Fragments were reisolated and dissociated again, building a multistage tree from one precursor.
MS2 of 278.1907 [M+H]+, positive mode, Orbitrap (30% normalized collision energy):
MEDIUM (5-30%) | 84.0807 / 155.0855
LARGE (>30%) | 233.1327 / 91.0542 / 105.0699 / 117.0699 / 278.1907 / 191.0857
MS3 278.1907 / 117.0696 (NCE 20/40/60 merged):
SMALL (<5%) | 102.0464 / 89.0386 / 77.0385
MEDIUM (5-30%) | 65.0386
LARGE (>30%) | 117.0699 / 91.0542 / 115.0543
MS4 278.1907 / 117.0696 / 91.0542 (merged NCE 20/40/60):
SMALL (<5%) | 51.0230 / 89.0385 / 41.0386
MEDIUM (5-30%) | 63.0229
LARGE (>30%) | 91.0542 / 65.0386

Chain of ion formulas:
C20H24N+, minus C11H15N gives C9H9+, minus C2H2 gives C7H7+
1. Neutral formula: C20H23N
2. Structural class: Benzenoids > Dibenzocycloheptenes
3. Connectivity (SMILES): CN(C)CCC=C1c2ccccc2CCc2ccccc21
4. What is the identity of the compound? amitriptyline
